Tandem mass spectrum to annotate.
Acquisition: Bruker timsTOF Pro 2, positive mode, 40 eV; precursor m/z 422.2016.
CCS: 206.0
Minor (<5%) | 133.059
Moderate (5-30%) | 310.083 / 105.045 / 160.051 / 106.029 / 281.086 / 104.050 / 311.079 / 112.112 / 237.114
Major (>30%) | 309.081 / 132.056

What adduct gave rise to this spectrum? [M+H]+. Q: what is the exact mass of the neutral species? 421.1936. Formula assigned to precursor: C23H28N5OS+. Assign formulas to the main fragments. 309.081 C16H13N4OS+; 281.086 C15H13N4S+; 237.114 C14H13N4+; 112.112 C7H14N+; 104.050 C7H6N+. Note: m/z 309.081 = C16H13N4OS+. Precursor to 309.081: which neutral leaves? C7H15N. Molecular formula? C23H27N5OS. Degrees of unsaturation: 13. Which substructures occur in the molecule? amide; thioether; benzene ring; pyridine; piperidine. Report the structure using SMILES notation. Cc1ccccc1-n1c(SCC(=O)N2CC(C)CC(C)C2)nnc1-c1cccnc1.
